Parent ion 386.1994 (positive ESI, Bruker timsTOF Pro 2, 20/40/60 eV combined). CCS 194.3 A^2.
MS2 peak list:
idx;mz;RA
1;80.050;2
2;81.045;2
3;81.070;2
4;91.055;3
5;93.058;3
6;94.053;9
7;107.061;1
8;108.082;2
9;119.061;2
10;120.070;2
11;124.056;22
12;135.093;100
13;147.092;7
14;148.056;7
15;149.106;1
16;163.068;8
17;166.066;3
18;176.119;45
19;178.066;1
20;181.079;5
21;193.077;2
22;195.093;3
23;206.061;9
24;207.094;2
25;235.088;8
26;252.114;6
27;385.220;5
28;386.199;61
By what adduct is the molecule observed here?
[M+H]+
So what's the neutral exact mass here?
385.1914
For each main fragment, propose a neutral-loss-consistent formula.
235.088 C12H12FN2O2+; 206.061 C11H9FNO2+; 163.068 C9H8FN2+; 148.056 C9H7FN+; 124.056 C7H7FN+
Deduce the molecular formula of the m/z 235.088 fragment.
C12H12FN2O2+
How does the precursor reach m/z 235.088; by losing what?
C8H13N3
Write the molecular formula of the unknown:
C20H24FN5O2
Can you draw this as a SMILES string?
Fc1ccc(N(CCC(N)=O)C(=O)CN2CCc3c(ncn3C3CC3)C2)cc1
